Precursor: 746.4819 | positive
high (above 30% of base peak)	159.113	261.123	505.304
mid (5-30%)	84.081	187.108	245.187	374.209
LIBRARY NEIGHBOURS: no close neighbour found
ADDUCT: [M+H]+
FORMULA: C38H63N7O8
FRAGMENTS: 261.123 C14H17N2O3+; 187.108 C8H15N2O3+; 159.113 C7H15N2O2+; 84.081 C5H10N+
CLASS: Amino acids, peptides, and analogues
SMILES: CCC(C)C(NC(=O)C(Cc1ccc(O)cc1)NC(=O)C1CCCN1C(=O)C(NC(=O)C(N)CCCCN)C(C)CC)C(=O)NC(CC(C)C)C(=O)O
NAME: Neuromedin N
INSTRUMENT: Orbitrap ID-X
COLLISION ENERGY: 20% (normalized)
